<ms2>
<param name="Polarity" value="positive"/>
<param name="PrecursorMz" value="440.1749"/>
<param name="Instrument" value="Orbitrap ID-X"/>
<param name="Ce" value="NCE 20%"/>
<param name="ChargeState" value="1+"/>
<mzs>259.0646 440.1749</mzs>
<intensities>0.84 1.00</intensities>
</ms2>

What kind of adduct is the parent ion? [M+H]+. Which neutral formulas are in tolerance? C22H25N5O3S (-0.4 ppm), C17H31ClF4NO3P (+2.3 ppm), C20H32Cl2FNO4 (-3.7 ppm), C14H29F3N3O7P (-4.3 ppm), C16H30ClN5O5S (+4.6 ppm); 87 CHNOPSFCl formulas within 5 ppm. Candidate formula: C22H25N5O3S. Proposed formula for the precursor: C22H26N5O3S+. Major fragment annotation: 259.0646 C12H11N4OS+. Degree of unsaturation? 13. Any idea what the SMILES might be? COc1ccc(CCNC(=O)CSc2nnc3n2CCN3c2ccccc2)cc1OC.
